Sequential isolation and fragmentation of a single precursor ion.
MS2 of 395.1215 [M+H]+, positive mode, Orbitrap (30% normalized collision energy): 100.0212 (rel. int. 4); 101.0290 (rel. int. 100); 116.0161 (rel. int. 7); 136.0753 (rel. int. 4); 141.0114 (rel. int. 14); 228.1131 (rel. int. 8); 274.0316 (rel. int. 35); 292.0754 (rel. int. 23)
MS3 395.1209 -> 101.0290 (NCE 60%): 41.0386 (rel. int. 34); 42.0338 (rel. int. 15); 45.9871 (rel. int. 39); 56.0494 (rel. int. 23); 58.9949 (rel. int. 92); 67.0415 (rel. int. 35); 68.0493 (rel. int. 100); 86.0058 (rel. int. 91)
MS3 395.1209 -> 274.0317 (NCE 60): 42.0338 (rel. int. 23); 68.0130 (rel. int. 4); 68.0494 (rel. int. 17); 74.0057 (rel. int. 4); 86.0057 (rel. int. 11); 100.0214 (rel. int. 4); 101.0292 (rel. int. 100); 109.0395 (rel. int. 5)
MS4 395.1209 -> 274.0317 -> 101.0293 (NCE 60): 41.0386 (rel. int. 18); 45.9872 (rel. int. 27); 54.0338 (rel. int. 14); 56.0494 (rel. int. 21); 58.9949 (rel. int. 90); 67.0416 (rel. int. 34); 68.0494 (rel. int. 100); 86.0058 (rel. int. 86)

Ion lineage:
C17H23N4O3S2+ -(C13H16N3O3S)-> C4H7NS+
C17H23N4O3S2+ -(C8H11N)-> C9H12N3O3S2+ -(C5H5N2O3S)-> C4H7NS+
Q: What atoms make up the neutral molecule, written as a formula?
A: C17H22N4O3S2
Q: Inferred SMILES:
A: C(=O)(Nc1cc(C)cc(C)c1)c1cn(C)nc1S(=O)(=O)N1CCSCC1
Q: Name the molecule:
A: N-(3,5-DIMETHYLPHENYL)-1-METHYL-3-(THIOMORPHOLINE-4-SULFONYL)-1H-PYRAZOLE-4-CARBOXAMIDE
